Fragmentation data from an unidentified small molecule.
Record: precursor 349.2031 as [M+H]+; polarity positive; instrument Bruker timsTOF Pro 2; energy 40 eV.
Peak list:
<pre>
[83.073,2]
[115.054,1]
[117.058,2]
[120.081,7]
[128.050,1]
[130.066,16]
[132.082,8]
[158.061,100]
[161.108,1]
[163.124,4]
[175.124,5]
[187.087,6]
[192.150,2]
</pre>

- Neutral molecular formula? C21H24N4O
- Identify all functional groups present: phenol; secondary amine; tertiary amine; benzene ring; pyridine; pyrrolidine
- SMILES: CN1CCC(CNCc2cc3ccccc3nc2O)C1c1cccnc1
